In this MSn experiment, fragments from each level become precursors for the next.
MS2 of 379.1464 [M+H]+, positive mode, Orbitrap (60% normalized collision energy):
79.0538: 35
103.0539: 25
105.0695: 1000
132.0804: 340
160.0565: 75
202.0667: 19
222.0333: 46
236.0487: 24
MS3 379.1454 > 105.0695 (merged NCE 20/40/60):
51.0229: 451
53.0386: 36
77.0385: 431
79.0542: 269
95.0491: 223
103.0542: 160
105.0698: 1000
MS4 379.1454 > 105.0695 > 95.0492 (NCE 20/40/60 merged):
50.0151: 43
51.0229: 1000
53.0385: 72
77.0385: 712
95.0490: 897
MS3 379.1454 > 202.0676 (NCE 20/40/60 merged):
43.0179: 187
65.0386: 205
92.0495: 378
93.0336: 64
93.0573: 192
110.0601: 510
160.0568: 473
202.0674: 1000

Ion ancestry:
C19H21F2N2O4+ -(C11H12F2N2O4)-> C8H9+
C19H21F2N2O4+ -(C10H11NO2)-> C9H10F2NO2+
Q: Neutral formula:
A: C19H20F2N2O4
Q: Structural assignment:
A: O=C(CC(NCCc1ccccc1)C(=O)O)Nc1ccc(OC(F)F)cc1
